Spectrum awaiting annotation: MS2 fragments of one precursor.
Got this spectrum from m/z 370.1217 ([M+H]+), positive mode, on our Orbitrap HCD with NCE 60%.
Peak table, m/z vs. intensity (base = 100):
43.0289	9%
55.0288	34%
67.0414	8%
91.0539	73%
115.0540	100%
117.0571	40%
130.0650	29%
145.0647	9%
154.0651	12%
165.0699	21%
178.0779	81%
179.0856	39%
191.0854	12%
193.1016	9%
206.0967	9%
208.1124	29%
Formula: C19H19N3O3S
Smiles: Cc1onc(N)c1S(=O)(=O)N1Cc2ccccc2C(c2ccccc2)C1
